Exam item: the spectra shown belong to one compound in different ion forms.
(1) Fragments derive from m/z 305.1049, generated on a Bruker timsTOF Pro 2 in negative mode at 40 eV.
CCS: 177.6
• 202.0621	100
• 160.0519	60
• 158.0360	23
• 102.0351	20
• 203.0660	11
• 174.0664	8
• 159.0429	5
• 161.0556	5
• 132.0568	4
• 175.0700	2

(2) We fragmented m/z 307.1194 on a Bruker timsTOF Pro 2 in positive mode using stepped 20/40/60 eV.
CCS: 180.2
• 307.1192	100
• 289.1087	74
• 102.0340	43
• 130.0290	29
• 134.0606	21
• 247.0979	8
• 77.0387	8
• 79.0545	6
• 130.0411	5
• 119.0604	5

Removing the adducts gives 306.1122 from 305.1049 as [M-H]-; 306.1121 from 307.1194 as [M+H]+.
State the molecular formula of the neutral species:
C17H14N4O2
Interpreted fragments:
from the [M-H]- precursor, 202.0621 C10H8N3O2-, 174.0664 C9H8N3O-, 160.0519 C8H6N3O-, 158.0360 C8H4N3O-, 102.0351 C7H4N-
Predicted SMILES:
Cc1ccc(-c2n[nH]c(NC(=O)c3cccc(C#N)c3)c2C)o1
